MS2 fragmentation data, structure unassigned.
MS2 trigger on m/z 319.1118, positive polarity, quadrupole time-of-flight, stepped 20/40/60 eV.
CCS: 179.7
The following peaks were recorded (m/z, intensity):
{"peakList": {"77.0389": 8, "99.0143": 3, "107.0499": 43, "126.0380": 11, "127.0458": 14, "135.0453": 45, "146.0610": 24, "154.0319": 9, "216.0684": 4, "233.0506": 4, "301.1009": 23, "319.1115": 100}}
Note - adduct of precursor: [M+H]+
Give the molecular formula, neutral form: C16H18N2O3S
Canonical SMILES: CCCc1ncc(C(=O)N(C)Cc2ccc(C(=O)O)cc2)s1
